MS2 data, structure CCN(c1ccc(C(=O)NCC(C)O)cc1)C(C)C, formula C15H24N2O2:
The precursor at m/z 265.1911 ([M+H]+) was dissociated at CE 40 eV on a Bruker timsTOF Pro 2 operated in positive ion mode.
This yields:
77.0387 | 5
84.0447 | 4
92.0500 | 8
93.0577 | 11
94.0656 | 25
120.0453 | 62
120.0817 | 19
122.0973 | 25
136.0639 | 11
137.0706 | 8
148.0766 | 100
